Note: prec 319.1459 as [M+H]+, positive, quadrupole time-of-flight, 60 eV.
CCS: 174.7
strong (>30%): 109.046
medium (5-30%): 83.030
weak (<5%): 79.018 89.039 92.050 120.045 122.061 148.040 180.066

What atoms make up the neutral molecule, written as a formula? C17H19FN2O3
Canonical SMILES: COC(=O)c1c(C)[nH]c(C(=O)N(C)Cc2ccc(F)cc2)c1C
Compound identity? methyl 5-{[(4-fluorophenyl)methyl](methyl)carbamoyl}-2,4-dimethyl-1H-pyrrole-3-carboxylate
